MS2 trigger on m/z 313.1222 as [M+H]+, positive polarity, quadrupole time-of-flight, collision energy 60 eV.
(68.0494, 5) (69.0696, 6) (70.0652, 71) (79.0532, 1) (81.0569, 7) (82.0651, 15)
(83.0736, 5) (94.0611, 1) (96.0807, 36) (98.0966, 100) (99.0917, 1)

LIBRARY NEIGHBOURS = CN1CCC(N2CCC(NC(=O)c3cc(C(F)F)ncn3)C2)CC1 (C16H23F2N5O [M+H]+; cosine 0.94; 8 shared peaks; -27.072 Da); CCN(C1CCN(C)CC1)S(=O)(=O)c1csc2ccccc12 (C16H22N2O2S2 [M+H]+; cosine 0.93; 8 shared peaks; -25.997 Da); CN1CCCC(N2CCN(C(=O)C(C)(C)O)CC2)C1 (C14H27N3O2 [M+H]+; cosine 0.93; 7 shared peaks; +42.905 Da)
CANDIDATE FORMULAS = C14H17F5O2 (+0.2 ppm), C14H20N2O4S (+1.7 ppm), C14H21ClN4S (-8.4 ppm), C11H24N2O4S2 (-9.1 ppm), C12H19F3N2O2S (+9.6 ppm); 51 CHNOPSFCl formulas within 10 ppm
FORMULA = C14H20N2O4S
FRAGMENTS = 98.0966 C6H12N+, 96.0807 C6H10N+, 83.0736 C5H9N+, 82.0651 C5H8N+, 81.0569 C5H7N+, 70.0652 C4H8N+, 69.0696 C5H9+, 68.0494 C4H6N+
GROUPS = carboxylic acid, tertiary amine, sulfonamide, benzene ring, piperidine
SMILES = CN(C1CCN(C)CC1)S(=O)(=O)c1cccc(C(=O)O)c1
